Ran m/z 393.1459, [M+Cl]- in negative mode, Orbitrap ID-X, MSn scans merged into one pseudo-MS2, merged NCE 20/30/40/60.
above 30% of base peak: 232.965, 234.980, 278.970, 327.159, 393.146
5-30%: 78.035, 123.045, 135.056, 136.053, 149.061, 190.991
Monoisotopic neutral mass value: 358.1780
What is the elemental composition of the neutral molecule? C21H26O5
Major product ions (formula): 327.159 C20H23O4-, 149.061 C9H9O2-, 136.053 C8H8O2-, 123.045 C7H7O2-
Rings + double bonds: 9
Chemical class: Steroids and steroid derivatives / Hydroxysteroids
Proper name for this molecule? prednisone
Give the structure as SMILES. C12=CC(=O)C=CC1(C)C1C(=O)CC3(C)C(CCC3(O)C(=O)CO)C1CC2
